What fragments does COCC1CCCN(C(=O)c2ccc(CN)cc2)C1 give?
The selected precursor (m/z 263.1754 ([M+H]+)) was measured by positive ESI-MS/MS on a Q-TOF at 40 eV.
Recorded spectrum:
strong (>30%): 134.0605 [C8H8NO+] 105.0337 [C7H5O+] 89.0389 [C7H5+]
medium (5-30%): 116.0495 [C8H6N+] 106.0654 [C7H8N+] 91.0543 [C7H7+] 79.0545 [C6H7+] 77.0389 [C6H5+]
Ion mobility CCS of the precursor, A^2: 161.0
